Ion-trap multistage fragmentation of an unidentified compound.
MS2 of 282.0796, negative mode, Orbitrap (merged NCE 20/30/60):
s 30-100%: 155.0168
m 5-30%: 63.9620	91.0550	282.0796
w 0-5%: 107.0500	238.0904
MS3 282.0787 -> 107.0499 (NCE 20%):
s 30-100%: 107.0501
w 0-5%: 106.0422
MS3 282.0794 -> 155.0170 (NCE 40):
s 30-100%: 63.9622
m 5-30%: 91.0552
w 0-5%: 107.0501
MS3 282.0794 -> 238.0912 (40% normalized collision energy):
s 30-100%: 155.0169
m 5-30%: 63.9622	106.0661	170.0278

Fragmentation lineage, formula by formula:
C13H16NO4S- -(C6H9NO2)-> C7H7O2S-
C13H16NO4S- -(CO2)-> C12H16NO2S-
1. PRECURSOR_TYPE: [M-H]-
2. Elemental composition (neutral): C13H17NO4S
3. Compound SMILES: Cc1ccc(S(=O)(=O)N2CCCCC2C(=O)O)cc1
